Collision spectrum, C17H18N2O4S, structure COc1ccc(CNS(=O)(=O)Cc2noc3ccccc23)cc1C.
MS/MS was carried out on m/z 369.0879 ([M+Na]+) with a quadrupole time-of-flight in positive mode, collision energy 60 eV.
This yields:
mz,intensity,formula
135.080,100,C9H11O+
91.054,68,C7H7+
92.062,26,C7H8+
214.106,22,
119.049,22,C8H7O+
93.068,19,
91.057,17,
90.050,12,
